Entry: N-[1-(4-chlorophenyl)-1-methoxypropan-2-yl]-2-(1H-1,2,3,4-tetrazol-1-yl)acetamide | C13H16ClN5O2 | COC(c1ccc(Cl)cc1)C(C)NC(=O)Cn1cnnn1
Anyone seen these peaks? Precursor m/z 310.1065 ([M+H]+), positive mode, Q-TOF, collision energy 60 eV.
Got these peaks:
77.0393;15.6 = C6H5+
89.0380;13.8 = C7H5+
100.0517;16.6
115.0544;85.3 = C9H7+
116.0637;100.0 = C9H8+
125.0159;14.6 = C7H6Cl+
126.0183;19.4
133.0897;17.8 = C9H11N+
138.0126;18.1
139.0290;10.5
140.0508;8.8
149.0156;11.8 = C9H6Cl+
153.0349;25.2
157.0782;6.8 = C9H14Cl+
158.0838;8.3
158.0877;12.3
167.0603;6.1
CCS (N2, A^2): 166.0
